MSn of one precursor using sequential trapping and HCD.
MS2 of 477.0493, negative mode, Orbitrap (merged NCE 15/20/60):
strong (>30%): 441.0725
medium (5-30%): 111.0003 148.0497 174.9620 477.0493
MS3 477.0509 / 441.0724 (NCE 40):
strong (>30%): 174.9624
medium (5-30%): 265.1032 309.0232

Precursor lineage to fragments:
C21H21Cl2F2O4S-, minus ClH gives C21H20ClF2O4S-
Adduct: [M+Cl]-
Formula: C21H21ClF2O4S
Smiles: O=C(O)CCC1CCC(c2cc(F)ccc2F)(S(=O)(=O)c2ccc(Cl)cc2)CC1
